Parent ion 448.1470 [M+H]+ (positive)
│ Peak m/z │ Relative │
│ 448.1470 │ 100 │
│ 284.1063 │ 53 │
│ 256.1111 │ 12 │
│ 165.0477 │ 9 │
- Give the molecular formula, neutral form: C20H25N5O3S2
- Structural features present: amide; sulfonamide; benzene ring; piperidine; imidazole; thiazole
- Proper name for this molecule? N-(6-METHYL-1,3-BENZOTHIAZOL-2-YL)-1-{[1-(PROPAN-2-YL)-1H-IMIDAZOL-4-YL]SULFONYL}PIPERIDINE-4-CARBOXAMIDE
- In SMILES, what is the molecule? Cc1ccc2nc(NC(=O)C3CCN(S(=O)(=O)c4cn(C(C)C)cn4)CC3)sc2c1
- Instrument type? Orbitrap ID-X
- Energy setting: NCE 20
